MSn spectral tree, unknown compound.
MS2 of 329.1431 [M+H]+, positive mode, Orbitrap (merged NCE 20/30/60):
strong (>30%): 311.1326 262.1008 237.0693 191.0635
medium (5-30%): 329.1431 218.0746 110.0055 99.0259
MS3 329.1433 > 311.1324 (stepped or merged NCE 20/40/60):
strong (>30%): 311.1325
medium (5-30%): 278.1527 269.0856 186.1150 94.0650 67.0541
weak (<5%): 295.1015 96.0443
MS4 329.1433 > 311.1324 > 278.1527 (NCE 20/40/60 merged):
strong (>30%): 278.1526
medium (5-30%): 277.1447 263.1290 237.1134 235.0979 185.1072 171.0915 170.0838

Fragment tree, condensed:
C17H21N4OS+ -(H2O)-> C17H19N4S+ -(HS)-> C17H18N4+
What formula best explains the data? C17H20N4OS
Please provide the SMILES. CC(C)c1sc(-n2cccc2)nc1C(=O)NCCn1cccc1
